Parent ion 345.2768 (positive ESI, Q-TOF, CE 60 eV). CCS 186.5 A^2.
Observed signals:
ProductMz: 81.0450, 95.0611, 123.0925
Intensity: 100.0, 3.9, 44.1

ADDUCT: [M+H]+
FORMULA: C19H32N6
FRAGMENTS: 123.0925 C7H11N2+, 95.0611 C5H7N2+, 81.0450 C4H5N2+
GROUPS: tertiary amine; piperidine; imidazole; pyrazole
SMILES: CC(C)n1ccnc1CN(C)CC1CCCN(C)C1c1cnn(C)c1
